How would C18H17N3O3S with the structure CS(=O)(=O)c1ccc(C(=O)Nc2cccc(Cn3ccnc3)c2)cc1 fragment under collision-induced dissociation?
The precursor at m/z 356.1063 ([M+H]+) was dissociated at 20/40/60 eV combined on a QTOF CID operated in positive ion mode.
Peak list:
77.0389 26
121.0290 114
132.0448 231
153.0701 20
165.0705 65
166.0749 35
167.0857 67
180.0812 143
183.0120 157
190.0657 30
191.0733 21
208.0766 169
209.0844 425
287.0622 28
288.0694 434
356.1075 999
Ion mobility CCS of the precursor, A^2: 174.6
